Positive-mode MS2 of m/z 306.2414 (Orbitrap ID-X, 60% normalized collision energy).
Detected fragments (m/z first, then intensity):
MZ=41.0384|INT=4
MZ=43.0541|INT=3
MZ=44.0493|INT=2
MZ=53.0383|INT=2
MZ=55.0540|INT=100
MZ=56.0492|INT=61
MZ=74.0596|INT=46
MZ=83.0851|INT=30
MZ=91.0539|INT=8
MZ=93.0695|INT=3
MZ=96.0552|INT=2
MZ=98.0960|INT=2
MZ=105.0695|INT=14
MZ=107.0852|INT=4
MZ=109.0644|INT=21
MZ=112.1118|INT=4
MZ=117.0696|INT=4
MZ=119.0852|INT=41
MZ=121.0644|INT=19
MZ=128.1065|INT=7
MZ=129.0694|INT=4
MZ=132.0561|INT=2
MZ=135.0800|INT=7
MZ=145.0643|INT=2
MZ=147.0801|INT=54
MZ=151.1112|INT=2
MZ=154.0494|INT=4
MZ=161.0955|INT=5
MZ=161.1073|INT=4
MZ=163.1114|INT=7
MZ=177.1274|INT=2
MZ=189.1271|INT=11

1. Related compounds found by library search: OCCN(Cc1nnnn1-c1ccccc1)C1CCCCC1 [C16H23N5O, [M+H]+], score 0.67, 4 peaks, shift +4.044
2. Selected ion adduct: [M+H]+
3. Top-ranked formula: C19H31NO2
4. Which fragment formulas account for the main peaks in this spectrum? 147.0801 C10H11O+; 121.0644 C8H9O+; 119.0852 C9H11+; 109.0644 C7H9O+; 83.0851 C6H11+; 74.0596 C3H8NO+; 56.0492 C3H6N+; 55.0540 C4H7+
5. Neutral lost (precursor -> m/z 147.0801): C9H21NO
6. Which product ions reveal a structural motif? 91.0539 = benzyl/tropylium
7. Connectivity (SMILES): OC(CNC1CCCCC1)COc1cc(C)ccc1C(C)C
